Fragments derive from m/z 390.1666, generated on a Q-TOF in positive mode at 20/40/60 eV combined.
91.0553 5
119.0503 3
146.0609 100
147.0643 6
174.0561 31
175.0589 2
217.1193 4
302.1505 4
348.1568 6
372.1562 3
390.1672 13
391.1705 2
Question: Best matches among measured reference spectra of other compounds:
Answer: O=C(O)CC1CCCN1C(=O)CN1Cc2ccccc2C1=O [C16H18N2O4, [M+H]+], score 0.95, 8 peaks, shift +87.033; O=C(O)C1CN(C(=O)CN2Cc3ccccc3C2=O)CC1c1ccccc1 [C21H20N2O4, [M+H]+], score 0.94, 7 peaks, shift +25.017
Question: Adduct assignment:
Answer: [M+H]+
Question: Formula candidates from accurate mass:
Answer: C19H23N3O6 (+1.6 ppm), C15H33FNO3PS2 (-7.8 ppm), C15H33ClNO4PS (+9.5 ppm); 100 CHNOPSFCl formulas within 10 ppm
Question: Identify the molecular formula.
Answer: C19H23N3O6
Question: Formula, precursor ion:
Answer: C19H24N3O6+
Question: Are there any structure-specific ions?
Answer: 91.0553 = benzyl/tropylium
Question: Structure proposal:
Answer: CC(=O)N(CC(=O)O)CC1CN(C(=O)CN2Cc3ccccc3C2=O)CCO1
